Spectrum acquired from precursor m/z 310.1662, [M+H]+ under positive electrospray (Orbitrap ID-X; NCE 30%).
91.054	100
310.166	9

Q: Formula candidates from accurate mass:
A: C17H19N5O (-0.1 ppm), C14H20FN5O2 (-3.8 ppm), C12H19F4N5 (+4.1 ppm), C14H25F2NO2S (+4.9 ppm); 11 CHNOPSFCl formulas within 5 ppm
Q: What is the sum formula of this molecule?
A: C17H19N5O
Q: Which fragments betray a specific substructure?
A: 91.054 = benzyl/tropylium
Q: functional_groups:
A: amide; benzene ring; pyrazole
Q: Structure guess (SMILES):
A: Cc1nn(Cc2ccccc2)c(C)c1NC(=O)c1ccnn1C
Q: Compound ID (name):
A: N-(1-benzyl-3,5-dimethyl-1H-pyrazol-4-yl)-1-methyl-1H-pyrazole-5-carboxamide
